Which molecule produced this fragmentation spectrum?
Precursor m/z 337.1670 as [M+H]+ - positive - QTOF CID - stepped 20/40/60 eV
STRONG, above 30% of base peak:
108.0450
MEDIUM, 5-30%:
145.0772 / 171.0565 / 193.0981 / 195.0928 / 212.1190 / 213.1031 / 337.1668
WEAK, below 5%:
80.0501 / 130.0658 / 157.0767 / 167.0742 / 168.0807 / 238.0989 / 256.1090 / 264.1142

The [M+H]+ assignment implies a neutral mass of 337.1670 - 1.0073 = 336.1597 Da.
10 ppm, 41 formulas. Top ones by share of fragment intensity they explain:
C10H22FN8O2P +2.9 ppm, 96%
C19H20N4O2 +3.3 ppm, 100%
C9H18F2N10O2 +4.5 ppm, 96%
C14H21ClN8 +5.8 ppm, 95%
C12H17FN10O +7.9 ppm, 100%
Fragment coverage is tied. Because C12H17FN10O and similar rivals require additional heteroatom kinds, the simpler C19H20N4O2 is chosen (+3.3 ppm; RDBE 12).
My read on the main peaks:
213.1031 C13H13N2O+, loss of C6H8N2O
212.1190 C13H14N3+, loss of C6H7NO2
195.0928 C13H11N2+, loss of C6H10N2O2
193.0981 C10H13N2O2+, loss of C9H8N2
171.0565 C10H7N2O+, loss of C9H14N2O
145.0772 C9H9N2+, loss of C10H12N2O2
108.0450 C6H6NO+, loss of C13H15N3O
Annotated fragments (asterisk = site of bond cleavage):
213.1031 *C1CCOC1c1ccnn1-c1ccccc1
193.0981 *C1OCCC1NC(=O)c1cccn1C
171.0565 *OC(*)c1ccnn1-c1ccccc1
145.0772 *c1ccnn1-c1ccccc1
All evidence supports C19H20N4O2 with the connectivity Cn1cccc1C(=O)NC1CCOC1c1ccnn1-c1ccccc1.
